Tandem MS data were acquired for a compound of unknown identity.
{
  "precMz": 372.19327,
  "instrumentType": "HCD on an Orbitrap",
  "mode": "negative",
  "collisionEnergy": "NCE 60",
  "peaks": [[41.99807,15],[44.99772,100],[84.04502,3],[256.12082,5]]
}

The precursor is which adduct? [M+HCOO]-. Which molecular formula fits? C19H25N3O2. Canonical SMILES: CCc1onc(C)c1NC(=O)NCC1CCc2ccccc2CC1.
